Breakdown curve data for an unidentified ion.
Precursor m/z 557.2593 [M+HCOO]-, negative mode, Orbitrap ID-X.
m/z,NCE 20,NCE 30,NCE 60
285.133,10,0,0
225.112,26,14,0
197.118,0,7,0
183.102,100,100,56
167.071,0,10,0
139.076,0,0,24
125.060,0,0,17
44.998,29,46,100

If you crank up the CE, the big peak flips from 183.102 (C10H15O3-) to 44.998 (CHO2-).
Product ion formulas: 225.112 C12H17O4-; 183.102 C10H15O3-; 167.071 C9H11O3-; 139.076 C8H11O2-; 125.060 C7H9O2-; 44.998 CHO2-
Chemical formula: C26H40O10
Predicted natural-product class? Terpenoids / Sesquiterpenoids / Germacrane sesquiterpenoids
Putative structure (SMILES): CC(C)(O)C1CC=C(C(=O)OCC2OC(OC(=O)C3=CCC(C(C)(C)O)CC3)C(O)C(O)C2O)CC1
Molecule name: Cuniloside B
In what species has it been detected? Eucalyptus globulus, Eucalyptus polybractea, Eucalyptus froggattii and others
